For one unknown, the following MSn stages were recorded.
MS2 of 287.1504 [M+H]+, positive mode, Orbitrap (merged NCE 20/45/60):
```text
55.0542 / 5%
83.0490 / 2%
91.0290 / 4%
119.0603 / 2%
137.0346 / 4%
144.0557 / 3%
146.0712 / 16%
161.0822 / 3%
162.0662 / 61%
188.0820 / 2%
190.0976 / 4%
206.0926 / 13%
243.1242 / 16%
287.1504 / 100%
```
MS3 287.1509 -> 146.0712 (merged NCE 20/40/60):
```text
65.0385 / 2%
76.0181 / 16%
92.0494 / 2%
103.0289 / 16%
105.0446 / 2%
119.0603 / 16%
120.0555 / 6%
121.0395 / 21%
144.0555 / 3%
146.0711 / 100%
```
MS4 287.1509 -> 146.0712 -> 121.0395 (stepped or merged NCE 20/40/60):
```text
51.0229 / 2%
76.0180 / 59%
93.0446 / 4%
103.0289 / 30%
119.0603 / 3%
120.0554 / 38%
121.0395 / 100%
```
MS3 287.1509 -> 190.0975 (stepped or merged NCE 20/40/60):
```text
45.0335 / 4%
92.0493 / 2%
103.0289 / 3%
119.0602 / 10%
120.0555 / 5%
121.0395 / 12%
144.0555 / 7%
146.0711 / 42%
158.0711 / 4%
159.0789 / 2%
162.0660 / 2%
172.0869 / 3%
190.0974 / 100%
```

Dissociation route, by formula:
C15H19N4O2+ -(C7H11NO2)-> C8H8N3+
Formula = C15H18N4O2
Smiles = CC1(c2nc(-c3ccnc(N4CCOCC4)c3)no2)CC1
